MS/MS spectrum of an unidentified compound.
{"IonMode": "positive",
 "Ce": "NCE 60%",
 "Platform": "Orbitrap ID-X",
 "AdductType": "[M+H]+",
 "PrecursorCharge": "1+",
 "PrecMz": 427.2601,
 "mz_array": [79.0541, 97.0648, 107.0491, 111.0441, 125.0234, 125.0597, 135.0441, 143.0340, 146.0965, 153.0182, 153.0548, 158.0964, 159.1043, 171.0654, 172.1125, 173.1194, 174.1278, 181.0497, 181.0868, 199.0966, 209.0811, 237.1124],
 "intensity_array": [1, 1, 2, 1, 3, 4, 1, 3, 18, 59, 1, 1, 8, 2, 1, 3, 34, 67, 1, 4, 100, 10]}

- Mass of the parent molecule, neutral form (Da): 426.2519
- Give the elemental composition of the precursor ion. C25H35N2O4+
- Key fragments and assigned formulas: 237.1124 C13H17O4+, 209.0811 C11H13O4+, 174.1278 C12H16N+, 159.1043 C11H13N+, 146.0965 C10H12N+
- What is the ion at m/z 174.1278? C12H16N+
- Determine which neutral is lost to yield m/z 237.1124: C12H18N2
- Formula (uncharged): C25H34N2O4
- Total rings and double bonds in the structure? 10
- What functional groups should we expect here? amide; aniline nitrogen; benzene ring
- Structure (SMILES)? CCOc1cc(C(=O)NCCc2ccc3c(c2)CCCN3C)cc(OCC)c1OCC
